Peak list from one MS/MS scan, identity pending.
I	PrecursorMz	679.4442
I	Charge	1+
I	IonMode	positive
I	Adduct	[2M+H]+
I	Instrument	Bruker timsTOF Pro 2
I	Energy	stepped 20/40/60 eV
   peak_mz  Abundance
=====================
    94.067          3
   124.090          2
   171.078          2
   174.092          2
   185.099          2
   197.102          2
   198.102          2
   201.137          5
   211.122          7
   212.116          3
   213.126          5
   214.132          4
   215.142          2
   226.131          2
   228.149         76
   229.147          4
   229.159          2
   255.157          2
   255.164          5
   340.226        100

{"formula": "C18H25N7", "smiles": "CCCc1c(NCc2nnnn2C(C)C)cnn1-c1ccccc1C"}
